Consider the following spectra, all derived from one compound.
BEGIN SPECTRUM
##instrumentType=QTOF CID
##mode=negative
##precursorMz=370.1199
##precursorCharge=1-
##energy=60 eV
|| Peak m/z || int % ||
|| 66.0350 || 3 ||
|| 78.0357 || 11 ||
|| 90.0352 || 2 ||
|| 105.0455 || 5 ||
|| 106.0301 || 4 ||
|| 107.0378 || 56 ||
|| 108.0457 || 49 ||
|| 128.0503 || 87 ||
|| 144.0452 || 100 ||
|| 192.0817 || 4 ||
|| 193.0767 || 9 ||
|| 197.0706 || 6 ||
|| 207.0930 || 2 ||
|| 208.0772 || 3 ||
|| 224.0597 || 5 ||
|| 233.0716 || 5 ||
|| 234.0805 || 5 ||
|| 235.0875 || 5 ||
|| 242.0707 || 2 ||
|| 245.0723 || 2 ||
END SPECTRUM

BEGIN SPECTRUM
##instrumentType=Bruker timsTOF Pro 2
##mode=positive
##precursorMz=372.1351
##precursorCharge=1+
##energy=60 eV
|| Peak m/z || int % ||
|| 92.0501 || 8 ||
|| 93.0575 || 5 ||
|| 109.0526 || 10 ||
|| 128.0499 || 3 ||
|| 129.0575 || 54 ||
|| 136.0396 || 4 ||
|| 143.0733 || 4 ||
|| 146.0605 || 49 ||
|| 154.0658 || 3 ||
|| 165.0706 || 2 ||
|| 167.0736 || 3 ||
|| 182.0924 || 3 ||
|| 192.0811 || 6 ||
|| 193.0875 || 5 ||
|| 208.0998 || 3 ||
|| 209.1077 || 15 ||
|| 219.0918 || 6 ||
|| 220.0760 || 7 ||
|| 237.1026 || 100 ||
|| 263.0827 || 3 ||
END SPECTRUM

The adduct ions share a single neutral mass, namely 371.1272 from 370.1199 as [M-H]-, 371.1278 from 372.1351 as [M+H]+.
Neutral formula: C22H17N3O3
Which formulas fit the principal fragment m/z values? from the [M-H]- precursor, 144.0452 C9H6NO-; 128.0503 C9H6N-; 108.0457 C6H6NO-; 107.0378 C6H5NO-; 78.0357 C5H4N-
Structure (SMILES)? Cc1ccc(C(=O)Nc2ccc(Oc3ccnc4ccccc34)cc2)c(=O)[nH]1
